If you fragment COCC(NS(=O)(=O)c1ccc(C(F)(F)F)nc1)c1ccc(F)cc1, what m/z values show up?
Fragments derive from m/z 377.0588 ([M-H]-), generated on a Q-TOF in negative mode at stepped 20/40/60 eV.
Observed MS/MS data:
# +++ > 30 %
146.0224 [C6H3F3N-],209.9844 [C6H3F3NO2S-],377.0584 [C15H13F4N2O3S-]
# + ≤ 5 %
162.0174
CCS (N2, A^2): 175.5
